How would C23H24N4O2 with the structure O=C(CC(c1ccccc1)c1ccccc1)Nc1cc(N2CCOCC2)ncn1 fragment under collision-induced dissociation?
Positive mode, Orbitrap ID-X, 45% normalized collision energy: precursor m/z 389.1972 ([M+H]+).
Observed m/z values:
167.085 Th / 377 C13H11+
181.108 Th / 1000 C8H13N4O+
191.085 Th / 64 C15H11+
389.197 Th / 77 C23H25N4O2+
